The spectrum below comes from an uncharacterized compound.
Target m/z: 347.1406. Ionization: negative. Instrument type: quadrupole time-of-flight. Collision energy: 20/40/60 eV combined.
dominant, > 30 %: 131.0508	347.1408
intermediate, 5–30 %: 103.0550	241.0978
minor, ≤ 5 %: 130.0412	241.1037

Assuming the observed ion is [M-H]-, M is 347.1406 + 1.0073 = 348.1479 Da.
We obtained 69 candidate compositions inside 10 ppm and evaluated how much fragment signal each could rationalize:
C21H20N2O3 +1.4 ppm, 100%
C18H21FN2O4 -1.9 ppm, 100%
C11H18F2N8O3 +2.5 ppm, 100%
C15H21N6O2P +4.4 ppm, 100%
Tie-break: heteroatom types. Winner C21H20N2O3 (+1.4 ppm, RDBE 13); runner-up C18H21FN2O4 needs more element kinds.
Fragment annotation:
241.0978 C14H13N2O2-, loss of C7H6O
131.0508 C9H7O-, loss of C12H12N2O2
103.0550 C8H7-, loss of C13H12N2O3
Structural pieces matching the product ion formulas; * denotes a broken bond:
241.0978 *C=C(*)C(=O)NCc1ccc(N2CCCC2=O)cc1
131.0508 *C1=Cc2ccccc2OC1
Solution: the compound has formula C21H20N2O3 and SMILES O=C(NCc1ccc(N2CCCC2=O)cc1)C1=Cc2ccccc2OC1.
